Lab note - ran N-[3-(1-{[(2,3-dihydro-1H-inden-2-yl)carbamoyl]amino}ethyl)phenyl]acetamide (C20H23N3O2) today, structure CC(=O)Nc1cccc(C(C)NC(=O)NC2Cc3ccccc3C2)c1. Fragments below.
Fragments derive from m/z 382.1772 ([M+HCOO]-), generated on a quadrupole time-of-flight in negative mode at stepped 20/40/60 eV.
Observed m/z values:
add_peak(118.0672, 2) C8H8N- / add_peak(135.0931, 9) C8H11N2- / add_peak(160.0769, 16) C10H10NO- / add_peak(161.0718, 2) C9H9N2O- / add_peak(177.1034, 18) C10H13N2O- / add_peak(178.1005, 7) C9H12N3O- / add_peak(203.0833, 13) C11H11N2O2- / add_peak(220.1104, 17) C11H14N3O2- / add_peak(336.1721, 100) C20H22N3O2-
CCS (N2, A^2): 197.9
